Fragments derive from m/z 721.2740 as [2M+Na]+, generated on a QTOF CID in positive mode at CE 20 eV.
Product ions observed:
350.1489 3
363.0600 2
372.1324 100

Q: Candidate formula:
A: C20H19N3O3
